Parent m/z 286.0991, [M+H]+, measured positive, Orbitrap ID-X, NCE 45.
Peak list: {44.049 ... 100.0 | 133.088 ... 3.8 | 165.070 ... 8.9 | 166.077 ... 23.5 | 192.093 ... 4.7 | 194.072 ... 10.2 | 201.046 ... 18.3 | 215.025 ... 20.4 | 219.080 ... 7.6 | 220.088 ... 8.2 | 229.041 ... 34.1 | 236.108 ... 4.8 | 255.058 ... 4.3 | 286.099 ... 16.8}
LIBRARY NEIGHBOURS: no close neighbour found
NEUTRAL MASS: 285.0920
FORMULA: C17H16ClNO
FRAGMENTS: 229.041 C14H10ClO+, 215.025 C13H8ClO+, 201.046 C13H10Cl+, 166.077 C13H10+, 44.049 C2H6N+
CLASS: Organoheterocyclic compounds > Benzoxepines > Dibenzoxepines
SMILES: CN1CC2c3ccccc3Oc3ccc(Cl)cc3C2C1
NAME: Asenapine
